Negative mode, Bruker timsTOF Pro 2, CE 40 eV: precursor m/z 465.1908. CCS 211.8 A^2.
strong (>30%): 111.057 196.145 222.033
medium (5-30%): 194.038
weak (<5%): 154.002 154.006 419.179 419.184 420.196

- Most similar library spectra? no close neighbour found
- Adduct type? [M+HCOO]-
- Molecular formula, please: C21H29ClN4O3
- Note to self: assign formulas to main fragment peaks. 222.033 C11H9ClNO2-, 196.145 C10H18N3O-, 194.038 C10H9ClNO-, 111.057 C5H7N2O-
- Note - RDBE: 9
- Identify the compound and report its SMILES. O=C(NCCCC(=O)N1CCN(C(=O)N2CCCCC2)CC1)c1ccc(Cl)cc1
- Proper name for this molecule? 4-chloro-N-{4-oxo-4-[4-(piperidine-1-carbonyl)piperazin-1-yl]butyl}benzamide
